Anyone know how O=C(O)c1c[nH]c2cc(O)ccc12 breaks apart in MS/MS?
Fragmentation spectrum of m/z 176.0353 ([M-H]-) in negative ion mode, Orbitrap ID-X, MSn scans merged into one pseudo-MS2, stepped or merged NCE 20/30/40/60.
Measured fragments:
[mz 104.0505, rel 7 / mz 131.0375, rel 38 / mz 132.0452, rel 100 / mz 176.0351, rel 7]
